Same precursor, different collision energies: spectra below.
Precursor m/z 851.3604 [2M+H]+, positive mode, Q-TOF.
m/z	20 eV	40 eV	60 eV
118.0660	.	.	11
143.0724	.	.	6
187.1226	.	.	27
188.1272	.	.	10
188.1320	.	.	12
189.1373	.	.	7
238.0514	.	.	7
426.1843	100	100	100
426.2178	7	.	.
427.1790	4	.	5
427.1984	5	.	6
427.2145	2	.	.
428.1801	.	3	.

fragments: 426.1843 C23H28N3O3S+, 188.1320 C12H16N2+, 187.1226 C12H15N2+, 118.0660 C8H8N+
formula: C23H27N3O3S
smiles: S(=O)(=O)(c1ccc2c(c1)CC(C)N2C(C)=O)N1CC2CCCN2Cc2ccccc21
